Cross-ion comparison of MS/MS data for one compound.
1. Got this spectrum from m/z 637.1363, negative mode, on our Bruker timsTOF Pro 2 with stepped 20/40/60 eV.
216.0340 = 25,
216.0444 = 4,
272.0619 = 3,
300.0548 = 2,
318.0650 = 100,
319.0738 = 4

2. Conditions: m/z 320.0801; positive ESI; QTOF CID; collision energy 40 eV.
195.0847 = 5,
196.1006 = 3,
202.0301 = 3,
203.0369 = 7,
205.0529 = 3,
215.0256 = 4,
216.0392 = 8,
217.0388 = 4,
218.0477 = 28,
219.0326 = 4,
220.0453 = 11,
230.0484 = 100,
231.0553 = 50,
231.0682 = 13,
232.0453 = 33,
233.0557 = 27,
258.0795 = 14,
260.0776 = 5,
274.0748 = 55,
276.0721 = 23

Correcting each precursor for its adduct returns 319.0718 from 637.1363 as [2M-H]-, 319.0728 from 320.0801 as [M+H]+.
Question: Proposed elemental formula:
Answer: C15H14ClN3O3
Question: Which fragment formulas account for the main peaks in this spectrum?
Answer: from the [M+H]+ precursor, 274.0748 C14H13ClN3O+; 258.0795 C14H13ClN3+; 231.0682 C13H12ClN2+; 230.0484 C12H9ClN3+; 218.0477 C11H9ClN3+
Question: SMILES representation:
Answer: Cc1cc(Cl)c2ncc(C#N)c(NCC(C)(O)C(=O)O)c2c1
